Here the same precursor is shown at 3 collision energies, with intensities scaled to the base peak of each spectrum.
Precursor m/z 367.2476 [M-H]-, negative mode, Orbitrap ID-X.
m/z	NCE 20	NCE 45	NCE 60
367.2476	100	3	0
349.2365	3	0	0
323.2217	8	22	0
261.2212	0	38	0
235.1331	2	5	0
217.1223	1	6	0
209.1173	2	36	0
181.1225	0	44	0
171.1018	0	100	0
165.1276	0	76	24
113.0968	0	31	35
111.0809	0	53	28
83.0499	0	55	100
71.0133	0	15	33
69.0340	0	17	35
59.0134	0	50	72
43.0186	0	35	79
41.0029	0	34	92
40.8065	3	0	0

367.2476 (C21H35O5-) is most intense at low collision energy but is overtaken by 83.0499 (C5H7O-) at high collision energy.
- Assigned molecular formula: C21H36O5
- 2D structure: CCCCCC(C)(O)C=CC1C(O)CC(O)C1CC=CCCCC(=O)O
- What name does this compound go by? Carboprost
